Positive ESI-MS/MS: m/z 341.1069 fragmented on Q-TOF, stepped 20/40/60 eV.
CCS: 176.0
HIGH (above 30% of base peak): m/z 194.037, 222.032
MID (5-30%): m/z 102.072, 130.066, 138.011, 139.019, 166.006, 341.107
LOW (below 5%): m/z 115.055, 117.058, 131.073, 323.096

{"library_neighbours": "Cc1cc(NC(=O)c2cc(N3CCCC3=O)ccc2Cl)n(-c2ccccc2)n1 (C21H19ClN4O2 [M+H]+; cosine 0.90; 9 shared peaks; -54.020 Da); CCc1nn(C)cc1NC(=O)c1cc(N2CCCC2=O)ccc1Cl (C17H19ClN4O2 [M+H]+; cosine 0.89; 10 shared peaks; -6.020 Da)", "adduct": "[M+H]+", "neutral_mass": "340.0990", "candidate_formulas": "C16H18ClFN2O3 (+1.8 ppm), C9H20N6O4S2 (+2.6 ppm), C18H17N2O3P (+5.7 ppm); 89 CHNOPSFCl formulas within 10 ppm", "formula": "C16H18ClFN2O3", "fragments": "131.073 C9H9N+; 130.066 C6H9FNO+; 102.072 C5H9FN+", "groups": "amide; lactam; alcohol; benzene ring; pyrrolidine; aryl chloride", "smiles": "O=C1CCCN1c1ccc(Cl)c(C(=O)N2CC(F)CC2CO)c1"}
